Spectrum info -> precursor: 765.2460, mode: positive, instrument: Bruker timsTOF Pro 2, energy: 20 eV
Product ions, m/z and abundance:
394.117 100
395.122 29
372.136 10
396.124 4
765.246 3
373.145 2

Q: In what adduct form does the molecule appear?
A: [2M+Na]+
Q: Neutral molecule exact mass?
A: 371.1281
Q: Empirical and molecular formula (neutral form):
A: C19H18FN3O4
